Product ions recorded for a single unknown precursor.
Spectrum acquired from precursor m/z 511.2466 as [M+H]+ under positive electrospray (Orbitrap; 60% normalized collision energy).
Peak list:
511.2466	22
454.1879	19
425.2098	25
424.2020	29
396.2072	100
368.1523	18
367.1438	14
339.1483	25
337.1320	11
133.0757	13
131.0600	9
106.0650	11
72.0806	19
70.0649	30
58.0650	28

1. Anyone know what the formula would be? C29H30N6O3
2. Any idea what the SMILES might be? CN1CCN(c2ccc3nc(-c4ccc5nc(-c6cccc(OCCCC(=O)O)c6)[nH]c5c4)[nH]c3c2)CC1
